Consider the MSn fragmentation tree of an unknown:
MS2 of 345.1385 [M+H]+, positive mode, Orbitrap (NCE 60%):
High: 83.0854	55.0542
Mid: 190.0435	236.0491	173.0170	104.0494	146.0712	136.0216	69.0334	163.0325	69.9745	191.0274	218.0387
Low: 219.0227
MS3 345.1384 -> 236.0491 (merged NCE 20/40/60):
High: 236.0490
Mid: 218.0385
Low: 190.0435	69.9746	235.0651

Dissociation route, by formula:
C17H21N4O2S+ -(C7H11N)-> C10H10N3O2S+
Empirical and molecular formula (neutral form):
C17H20N4O2S
Tentative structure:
NC(=O)c1nc(Nc2ccccc2)sc1NC(=O)C1CCCCC1
